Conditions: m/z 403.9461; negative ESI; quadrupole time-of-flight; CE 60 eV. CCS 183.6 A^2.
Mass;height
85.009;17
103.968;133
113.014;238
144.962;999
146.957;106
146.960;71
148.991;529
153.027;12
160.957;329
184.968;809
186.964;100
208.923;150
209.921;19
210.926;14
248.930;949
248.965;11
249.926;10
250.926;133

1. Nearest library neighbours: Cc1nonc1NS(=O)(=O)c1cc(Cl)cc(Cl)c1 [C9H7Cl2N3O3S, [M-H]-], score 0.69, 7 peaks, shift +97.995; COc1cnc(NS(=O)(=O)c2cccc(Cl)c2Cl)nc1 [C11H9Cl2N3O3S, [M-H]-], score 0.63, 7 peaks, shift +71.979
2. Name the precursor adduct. [M-H]-
3. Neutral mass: 404.9553
4. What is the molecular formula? C14H7Cl2F2N3O3S
5. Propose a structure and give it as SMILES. O=S(=O)(Nc1nnc(-c2ccc(F)c(F)c2)o1)c1cc(Cl)cc(Cl)c1
